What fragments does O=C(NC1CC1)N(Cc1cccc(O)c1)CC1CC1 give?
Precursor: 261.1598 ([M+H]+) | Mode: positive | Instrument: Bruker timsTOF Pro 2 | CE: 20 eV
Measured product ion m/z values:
mz	Height
77.039	2
107.049	100
161.096	8
162.055	8
178.124	12
204.104	5
261.160	39
